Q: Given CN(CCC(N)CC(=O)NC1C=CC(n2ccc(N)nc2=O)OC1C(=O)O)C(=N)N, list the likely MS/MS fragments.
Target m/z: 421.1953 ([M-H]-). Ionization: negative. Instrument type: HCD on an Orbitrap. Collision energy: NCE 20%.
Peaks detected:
BIG PEAKS [30-100%] at m/z 110.0353 [C4H4N3O-], 210.1349, 228.1453 [C9H18N5O2-], 266.1609 [C12H20N5O2-], 310.1510 [C13H20N5O4-], 334.1985 [C15H24N7O2-], 335.1826 [C15H23N6O3-], 421.1948 [C17H25N8O5-].
MID-SIZE PEAKS [5-30%] at m/z 147.0554, 224.1393 [C11H18N3O2-], 316.1883 [C15H22N7O-], 377.2044 [C16H25N8O3-].
